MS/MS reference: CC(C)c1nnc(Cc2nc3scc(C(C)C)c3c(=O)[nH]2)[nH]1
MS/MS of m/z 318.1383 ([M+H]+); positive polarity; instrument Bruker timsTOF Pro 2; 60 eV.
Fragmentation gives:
117.0582 63
124.0878 100
135.0673 36
138.0012 29
150.0377 47
151.0987 70
153.0250 29
302.1079 47
Ion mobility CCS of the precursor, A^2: 177.5
